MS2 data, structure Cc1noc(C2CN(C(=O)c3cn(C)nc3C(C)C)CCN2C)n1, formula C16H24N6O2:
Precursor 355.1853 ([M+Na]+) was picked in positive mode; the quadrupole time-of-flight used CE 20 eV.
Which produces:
m/e	Relative	Ion
151.087	7	C8H11N2O+
249.172	5	C13H21N4O+
271.153	100	C13H20N4NaO+
355.186	49	C16H24N6NaO2+
